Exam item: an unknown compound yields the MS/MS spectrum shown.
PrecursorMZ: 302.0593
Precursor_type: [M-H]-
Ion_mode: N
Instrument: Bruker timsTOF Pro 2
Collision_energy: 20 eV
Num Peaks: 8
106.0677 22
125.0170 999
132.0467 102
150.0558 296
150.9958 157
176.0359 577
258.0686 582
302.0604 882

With [M-H]- as the ion type, we get M = 302.0593 + 1.0073 = 303.0666.
formula_candidates=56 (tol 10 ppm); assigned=C16H14ClNO3; error=+1.2 ppm; rdbe=10
Key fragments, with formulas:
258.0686 C15H13ClNO-, loss of carbon dioxide (CO2)
176.0359 C9H6NO3-, loss of C7H7Cl
150.9958 C8H4ClO-, loss of C8H9NO2
150.0558 C8H8NO2-, loss of C8H5ClO
125.0170 C7H6Cl-, loss of C9H7NO3
Substructure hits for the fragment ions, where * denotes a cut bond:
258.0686 *c1ccc(C)c(NC(=O)Cc2cccc(Cl)c2)c1
176.0359 *C(=O)Nc1cc(C(=O)O)ccc1C
150.9958 *C(=O)Cc1cccc(Cl)c1
150.0558 *Nc1cc(C(=O)O)ccc1C
Here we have 3-[2-(3-chlorophenyl)acetamido]-4-methylbenzoic acid, C16H14ClNO3, whose SMILES is Cc1ccc(C(=O)O)cc1NC(=O)Cc1cccc(Cl)c1.
